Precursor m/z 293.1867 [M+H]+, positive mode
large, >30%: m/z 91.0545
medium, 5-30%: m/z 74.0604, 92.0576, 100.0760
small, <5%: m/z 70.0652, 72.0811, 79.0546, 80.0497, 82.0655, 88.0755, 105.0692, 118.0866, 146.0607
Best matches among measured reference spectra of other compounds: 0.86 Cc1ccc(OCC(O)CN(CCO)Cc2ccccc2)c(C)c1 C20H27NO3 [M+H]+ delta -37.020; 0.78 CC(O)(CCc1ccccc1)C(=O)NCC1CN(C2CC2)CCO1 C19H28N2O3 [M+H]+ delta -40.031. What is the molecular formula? C16H24N2O3. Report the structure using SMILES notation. CCC(CNC(=O)N1CCOC(CO)C1)c1ccccc1. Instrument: Bruker timsTOF Pro 2. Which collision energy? 60 eV. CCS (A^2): 165.0.
